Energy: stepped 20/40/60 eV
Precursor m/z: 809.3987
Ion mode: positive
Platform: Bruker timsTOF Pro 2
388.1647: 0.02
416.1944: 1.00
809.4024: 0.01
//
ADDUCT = [2M+Na]+
FORMULA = C23H27N3O3
GROUPS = amide, methoxy, benzene ring, pyridine, indole, piperidine
SMILES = CCOc1nc(C)ccc1C(=O)N1CCC(c2c[nH]c3ccc(OC)cc23)CC1
